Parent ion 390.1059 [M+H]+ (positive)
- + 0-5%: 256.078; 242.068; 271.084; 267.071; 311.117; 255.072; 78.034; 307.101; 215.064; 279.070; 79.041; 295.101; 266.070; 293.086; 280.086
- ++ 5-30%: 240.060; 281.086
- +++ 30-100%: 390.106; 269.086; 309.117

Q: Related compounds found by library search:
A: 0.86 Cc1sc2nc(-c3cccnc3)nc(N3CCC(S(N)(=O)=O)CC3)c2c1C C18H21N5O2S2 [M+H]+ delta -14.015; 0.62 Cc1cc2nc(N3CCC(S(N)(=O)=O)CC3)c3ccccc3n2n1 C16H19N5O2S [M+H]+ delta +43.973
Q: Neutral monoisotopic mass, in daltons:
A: 389.0980
Q: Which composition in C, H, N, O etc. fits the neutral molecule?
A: C17H19N5O2S2
Q: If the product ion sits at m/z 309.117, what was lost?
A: H3NO2S
Q: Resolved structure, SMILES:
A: Cc1sc2nc(-c3cccnc3)nc(N3CCC(S(N)(=O)=O)C3)c2c1C
Q: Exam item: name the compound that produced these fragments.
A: 1-[5,6-dimethyl-2-(pyridin-3-yl)thieno[2,3-d]pyrimidin-4-yl]pyrrolidine-3-sulfonamide
Q: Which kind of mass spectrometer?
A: Bruker timsTOF Pro 2
Q: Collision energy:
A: 20/40/60 eV combined
Q: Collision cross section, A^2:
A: 188.1
